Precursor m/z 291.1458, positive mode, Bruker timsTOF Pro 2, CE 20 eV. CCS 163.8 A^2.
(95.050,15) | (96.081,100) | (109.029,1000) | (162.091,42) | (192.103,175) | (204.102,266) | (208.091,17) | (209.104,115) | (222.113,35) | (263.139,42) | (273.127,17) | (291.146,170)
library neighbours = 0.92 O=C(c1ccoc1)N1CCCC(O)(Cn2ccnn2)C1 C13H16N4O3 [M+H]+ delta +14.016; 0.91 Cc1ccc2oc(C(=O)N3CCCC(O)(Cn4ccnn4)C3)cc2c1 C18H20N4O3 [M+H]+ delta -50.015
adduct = [M+H]+
candidate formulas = C11H19FN4O4 (-1.8 ppm), C14H18N4O3 (+2.2 ppm), C12H20F2N4S (+2.9 ppm), C8H19N8O2P (+5.7 ppm); 18 CHNOPSFCl formulas within 10 ppm
formula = C14H18N4O3
fragments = 209.104 C9H13N4O2+, 204.102 C12H14NO2+, 192.103 C11H14NO2+, 109.029 C6H5O2+, 96.081 C6H10N+
groups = amide; alcohol; piperidine; furan
smiles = Cc1ccc(C(=O)N2CCCC(O)(Cn3ccnn3)C2)o1
